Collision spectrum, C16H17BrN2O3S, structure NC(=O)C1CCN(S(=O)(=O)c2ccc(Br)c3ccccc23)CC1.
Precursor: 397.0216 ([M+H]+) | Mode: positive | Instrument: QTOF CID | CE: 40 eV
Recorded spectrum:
>30%: 204.966 [C10H6Br+] 220.961 268.927 [C10H6BrO2S+]
5-30%: 297.955 [C11H9BrNO2S+]
